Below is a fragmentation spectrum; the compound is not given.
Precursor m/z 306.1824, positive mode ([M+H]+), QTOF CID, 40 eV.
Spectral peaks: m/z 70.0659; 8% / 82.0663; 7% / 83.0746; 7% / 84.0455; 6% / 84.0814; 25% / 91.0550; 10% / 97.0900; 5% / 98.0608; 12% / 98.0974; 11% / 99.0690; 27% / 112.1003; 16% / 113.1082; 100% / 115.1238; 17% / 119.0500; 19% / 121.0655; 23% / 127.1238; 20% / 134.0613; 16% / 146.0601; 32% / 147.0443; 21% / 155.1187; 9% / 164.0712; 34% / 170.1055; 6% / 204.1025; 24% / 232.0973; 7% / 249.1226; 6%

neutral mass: 305.1739
precursor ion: C16H24N3O3+
fragments: 164.0712 C9H10NO2+; 146.0601 C9H8NO+; 113.1082 C6H13N2+; 99.0690 C5H9NO+; 84.0814 C5H10N+
formula: C16H23N3O3
rdbe: 7
groups: amide, secondary amine, benzene ring, piperazine
smiles: CC1CN(C(=O)COc2ccc(CC(N)=O)cc2)CC(C)N1
